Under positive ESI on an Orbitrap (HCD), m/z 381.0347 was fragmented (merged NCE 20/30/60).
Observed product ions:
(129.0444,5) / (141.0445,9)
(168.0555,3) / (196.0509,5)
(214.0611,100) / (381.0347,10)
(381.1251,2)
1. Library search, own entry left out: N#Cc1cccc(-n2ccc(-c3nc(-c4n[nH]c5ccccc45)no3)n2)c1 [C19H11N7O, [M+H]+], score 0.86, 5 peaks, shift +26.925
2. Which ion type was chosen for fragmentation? [M+H]+
3. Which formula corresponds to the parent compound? C18H13BrN4O
4. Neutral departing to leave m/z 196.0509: C7H8BrN
5. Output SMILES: Cc1cc(NC(=O)c2cn(-c3ccc(C#N)cc3)cn2)ccc1Br
